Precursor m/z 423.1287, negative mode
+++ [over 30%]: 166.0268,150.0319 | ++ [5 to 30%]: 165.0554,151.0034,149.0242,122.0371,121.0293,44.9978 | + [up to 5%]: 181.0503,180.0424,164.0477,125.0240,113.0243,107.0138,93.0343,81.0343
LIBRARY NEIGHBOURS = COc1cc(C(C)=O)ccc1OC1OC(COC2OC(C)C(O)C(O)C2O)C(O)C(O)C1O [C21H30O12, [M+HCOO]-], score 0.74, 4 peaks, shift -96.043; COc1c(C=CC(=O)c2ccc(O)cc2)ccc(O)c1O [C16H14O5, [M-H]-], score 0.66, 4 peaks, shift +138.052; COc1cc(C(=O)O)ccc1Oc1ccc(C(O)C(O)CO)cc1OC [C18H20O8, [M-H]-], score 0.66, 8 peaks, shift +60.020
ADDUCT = [M+HCOO]-
FORMULA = C19H22O8
PRECURSOR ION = C20H23O10-
FRAGMENTS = 166.0268 C8H6O4-, 165.0554 C9H9O3-, 150.0319 C8H6O3-
SMILES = COC(=O)c1ccc(OC(CO)C(O)c2ccc(O)c(OC)c2)c(OC)c1
INSTRUMENT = Orbitrap ID-X
COLLISION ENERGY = NCE 60
